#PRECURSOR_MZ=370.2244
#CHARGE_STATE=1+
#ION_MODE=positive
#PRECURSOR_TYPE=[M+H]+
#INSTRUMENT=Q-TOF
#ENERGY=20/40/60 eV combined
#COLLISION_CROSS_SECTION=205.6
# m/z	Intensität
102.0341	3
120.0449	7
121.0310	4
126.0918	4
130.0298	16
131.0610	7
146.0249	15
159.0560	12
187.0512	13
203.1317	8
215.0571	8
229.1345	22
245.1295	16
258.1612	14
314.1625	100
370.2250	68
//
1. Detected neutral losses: C4H8 (butene) to 314.1625
2. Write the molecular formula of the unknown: C20H27N5O2
3. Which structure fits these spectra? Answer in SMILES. CC(C)(C)n1cc(C(=O)Nc2ccc(C(=O)N3CCCCCC3)cc2)nn1
